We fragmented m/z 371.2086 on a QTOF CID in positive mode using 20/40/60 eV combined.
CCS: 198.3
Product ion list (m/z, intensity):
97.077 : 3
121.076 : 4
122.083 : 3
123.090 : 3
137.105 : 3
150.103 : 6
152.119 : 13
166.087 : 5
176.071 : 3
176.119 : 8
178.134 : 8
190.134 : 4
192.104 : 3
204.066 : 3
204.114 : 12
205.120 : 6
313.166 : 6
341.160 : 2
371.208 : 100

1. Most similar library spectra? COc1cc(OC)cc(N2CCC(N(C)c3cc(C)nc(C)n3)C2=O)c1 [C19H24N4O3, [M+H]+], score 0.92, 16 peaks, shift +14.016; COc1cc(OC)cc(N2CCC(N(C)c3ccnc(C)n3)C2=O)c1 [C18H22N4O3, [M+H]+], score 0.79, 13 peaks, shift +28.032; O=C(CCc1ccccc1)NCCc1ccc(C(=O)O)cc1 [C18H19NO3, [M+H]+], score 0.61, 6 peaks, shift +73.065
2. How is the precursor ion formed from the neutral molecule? [M+H]+
3. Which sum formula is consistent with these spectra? C20H26N4O3
4. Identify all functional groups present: lactam; methoxy; benzene ring; pyrimidine
5. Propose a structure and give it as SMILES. C1(=O)C(N(C)c2cc(C)nc(CC)n2)CCN1c1cc(OC)cc(OC)c1
6. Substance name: 1-(3,5-dimethoxyphenyl)-3-[(2-ethyl-6-methylpyrimidin-4-yl)(methyl)amino]pyrrolidin-2-one
